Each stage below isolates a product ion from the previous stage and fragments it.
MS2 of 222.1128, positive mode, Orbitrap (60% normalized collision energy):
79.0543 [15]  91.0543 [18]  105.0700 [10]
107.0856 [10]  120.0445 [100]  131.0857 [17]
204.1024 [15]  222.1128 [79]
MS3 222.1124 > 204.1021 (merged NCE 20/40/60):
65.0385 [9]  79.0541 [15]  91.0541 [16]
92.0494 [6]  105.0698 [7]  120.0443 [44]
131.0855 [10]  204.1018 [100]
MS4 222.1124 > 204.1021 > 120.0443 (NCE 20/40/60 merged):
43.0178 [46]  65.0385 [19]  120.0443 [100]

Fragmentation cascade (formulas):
C12H16NO3+ -(H2O)-> C12H14NO2+ -(C5H8O)-> C7H6NO+
Question: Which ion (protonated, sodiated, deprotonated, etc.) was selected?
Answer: [M+H]+
Question: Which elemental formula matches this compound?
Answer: C12H15NO3
Question: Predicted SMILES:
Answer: CC1(C)CCc2[nH]c(=O)c(C(=O)O)cc2C1
